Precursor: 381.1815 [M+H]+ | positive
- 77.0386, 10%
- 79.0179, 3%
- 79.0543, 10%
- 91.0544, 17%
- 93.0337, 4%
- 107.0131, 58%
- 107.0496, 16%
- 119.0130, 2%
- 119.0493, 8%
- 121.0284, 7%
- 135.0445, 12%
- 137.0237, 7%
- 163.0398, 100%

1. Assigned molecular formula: C22H24N2O4
2. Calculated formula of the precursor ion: C22H25N2O4+
3. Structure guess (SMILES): Cc1cccc(C(=O)N2CCCN(C(=O)c3cccc4c3OCCO4)CC2)c1
4. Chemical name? 1-(2,3-dihydro-1,4-benzodioxine-5-carbonyl)-4-(3-methylbenzoyl)-1,4-diazepane
5. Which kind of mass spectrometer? Bruker timsTOF Pro 2
6. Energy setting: 60 eV
7. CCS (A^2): 187.3
